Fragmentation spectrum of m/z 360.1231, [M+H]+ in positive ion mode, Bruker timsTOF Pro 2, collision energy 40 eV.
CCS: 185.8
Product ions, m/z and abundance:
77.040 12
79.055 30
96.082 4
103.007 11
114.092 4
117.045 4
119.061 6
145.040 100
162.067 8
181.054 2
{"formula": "C17H18ClN5O2", "smiles": "O=C(NC1CC(Cn2cc(Cl)cn2)CC1O)c1c[nH]c2ncccc12"}
